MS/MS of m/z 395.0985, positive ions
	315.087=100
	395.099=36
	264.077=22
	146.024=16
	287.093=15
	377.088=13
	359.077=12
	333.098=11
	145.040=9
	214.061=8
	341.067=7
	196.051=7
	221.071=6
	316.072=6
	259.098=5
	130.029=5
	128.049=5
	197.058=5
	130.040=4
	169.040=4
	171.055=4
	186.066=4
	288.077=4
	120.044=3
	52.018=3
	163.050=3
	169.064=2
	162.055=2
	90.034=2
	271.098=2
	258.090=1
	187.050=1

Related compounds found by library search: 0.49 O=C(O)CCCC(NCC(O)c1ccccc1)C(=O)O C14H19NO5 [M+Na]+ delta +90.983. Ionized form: [M+H]+. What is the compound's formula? C19H14N4O6. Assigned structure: O=C(O)c1cc(Nc2ccccc2C(=O)O)nc(Nc2ccccc2C(=O)O)n1. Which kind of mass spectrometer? Orbitrap ID-X, MSn scans merged into one pseudo-MS2. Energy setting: merged NCE 20/30/40/60.
